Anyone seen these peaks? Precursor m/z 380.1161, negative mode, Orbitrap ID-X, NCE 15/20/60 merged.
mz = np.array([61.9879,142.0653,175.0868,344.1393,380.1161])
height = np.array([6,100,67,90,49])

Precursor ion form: [M+Cl]-. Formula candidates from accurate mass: C13H23N5O4S (-1.1 ppm), C21H19N3O2 (-3.0 ppm), C13H21ClFN7O (-3.8 ppm), C17H15N9 (+4.8 ppm); 30 CHNOPSFCl formulas within 5 ppm. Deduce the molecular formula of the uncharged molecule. C21H19N3O2. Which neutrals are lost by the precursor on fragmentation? ClH (hydrogen chloride) to 344.1393. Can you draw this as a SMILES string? C1Cc2cc(NC(=O)Nc3cccc4ccccc34)ccc2N1C(C)=O.
